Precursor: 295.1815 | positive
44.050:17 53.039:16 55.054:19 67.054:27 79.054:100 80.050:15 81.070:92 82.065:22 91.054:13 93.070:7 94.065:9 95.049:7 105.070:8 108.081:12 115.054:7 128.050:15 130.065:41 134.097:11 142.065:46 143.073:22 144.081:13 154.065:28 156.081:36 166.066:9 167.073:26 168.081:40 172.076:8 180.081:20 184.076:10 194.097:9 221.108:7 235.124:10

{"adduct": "[M+H]+", "neutral_mass": "294.1732", "candidate_formulas": "C17H27O2P (-2.2 ppm), C18H27ClO (-2.8 ppm), C19H22N2O (+3.4 ppm), C13H24F2N2O3 (-4.3 ppm); 8 CHNOPSFCl formulas within 5 ppm", "formula": "C19H22N2O", "precursor_ion": "C19H23N2O+", "fragments": "168.081 C12H10N+, 142.065 C10H8N+, 130.065 C9H8N+, 81.070 C6H9+, 79.054 C6H7+", "np_class": "Alkaloids; Tryptophan alkaloids", "groups": "alcohol, tertiary amine, benzene ring, pyridine, piperidine", "smiles": "C=CC1CN2CCC1CC2C(O)c1ccnc2ccccc12", "name": "cinchonine", "main_family": "Rubiaceae", "instrument": "Orbitrap ID-X", "collision_energy": "NCE 60%"}
